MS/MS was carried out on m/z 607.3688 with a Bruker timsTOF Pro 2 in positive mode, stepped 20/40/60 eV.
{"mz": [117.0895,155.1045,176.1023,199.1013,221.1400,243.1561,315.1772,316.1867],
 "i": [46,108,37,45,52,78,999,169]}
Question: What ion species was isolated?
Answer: [2M+Na]+
Question: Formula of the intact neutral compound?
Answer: C15H24N4O2
Question: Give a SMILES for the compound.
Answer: CCC1C(=O)NCCN1C(=O)c1cc(C(C)C)nn1CC
